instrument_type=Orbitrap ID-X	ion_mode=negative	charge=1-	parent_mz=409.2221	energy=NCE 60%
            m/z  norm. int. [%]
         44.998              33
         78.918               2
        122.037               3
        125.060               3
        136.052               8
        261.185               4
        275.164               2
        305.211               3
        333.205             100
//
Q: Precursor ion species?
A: [M+HCOO]-
Q: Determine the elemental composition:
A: C21H32O5
Q: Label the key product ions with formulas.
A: 333.205 C20H29O4-; 261.185 C17H25O2-; 136.052 C8H8O2-; 125.060 C7H9O2-; 122.037 C7H6O2-
Q: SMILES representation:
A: CC12CCC(O)CC1CCC1C2C(=O)CC2(C)C1CCC2(O)C(=O)CO
Q: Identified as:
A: Tetrahydrocortisone
